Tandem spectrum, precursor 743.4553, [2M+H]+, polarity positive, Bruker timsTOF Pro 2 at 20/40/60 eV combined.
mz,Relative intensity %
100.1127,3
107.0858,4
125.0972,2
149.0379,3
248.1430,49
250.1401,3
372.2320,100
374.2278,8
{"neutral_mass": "371.2243", "formula": "C18H33N3O3S", "fragments": "248.1430 C10H22N3O2S+, 107.0858 C8H11+, 100.1127 C6H14N+", "smiles": "O=C(CCC1CCCC1)N1CCN(S(=O)(=O)N2CCCCCC2)CC1"}
